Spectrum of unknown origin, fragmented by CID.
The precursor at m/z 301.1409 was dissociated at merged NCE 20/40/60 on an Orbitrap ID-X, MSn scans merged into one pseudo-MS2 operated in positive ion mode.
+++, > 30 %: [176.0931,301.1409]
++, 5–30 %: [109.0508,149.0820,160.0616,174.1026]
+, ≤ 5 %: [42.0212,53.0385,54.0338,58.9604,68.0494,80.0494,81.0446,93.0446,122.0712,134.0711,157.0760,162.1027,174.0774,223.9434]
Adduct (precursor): [M+H]+. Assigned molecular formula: C14H16N6O2. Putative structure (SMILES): Cc1nc2ncnn2c(N2CC3C(=O)N(C)C(=O)C3C2)c1C.
